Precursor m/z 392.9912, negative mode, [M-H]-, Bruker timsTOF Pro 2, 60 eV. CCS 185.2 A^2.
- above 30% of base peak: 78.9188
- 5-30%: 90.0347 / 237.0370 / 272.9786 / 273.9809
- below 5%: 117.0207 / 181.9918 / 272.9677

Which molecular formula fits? C16H15BrN2O3S
Any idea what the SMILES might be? Brc1cccc(C(=O)Nc2cccc(S(=O)(=O)NC3CC3)c2)c1
